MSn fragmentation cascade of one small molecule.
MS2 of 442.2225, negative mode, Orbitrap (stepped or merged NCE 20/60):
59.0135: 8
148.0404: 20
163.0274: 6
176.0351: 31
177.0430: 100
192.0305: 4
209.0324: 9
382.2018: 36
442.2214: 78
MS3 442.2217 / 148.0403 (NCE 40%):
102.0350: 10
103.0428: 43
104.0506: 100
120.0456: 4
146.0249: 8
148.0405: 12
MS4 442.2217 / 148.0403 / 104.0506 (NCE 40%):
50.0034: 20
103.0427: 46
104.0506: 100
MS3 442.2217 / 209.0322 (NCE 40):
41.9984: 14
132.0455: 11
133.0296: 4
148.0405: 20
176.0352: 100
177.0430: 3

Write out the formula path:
C25H32NO6-, minus C17H26O4 gives C8H6NO2-, minus CO2 gives C7H6N-
{"adduct": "[M-H]-", "formula": "C25H33NO6", "class": "Isoindoles", "smiles": "CC(=O)OC1C(O)CC2(C)C(CCC(C)C23Cc2c(O)cc4c(c2O3)CNC4=O)C1(C)C", "name": "Chartarlactam K", "reported_from": "Stachybotrys chartarum"}
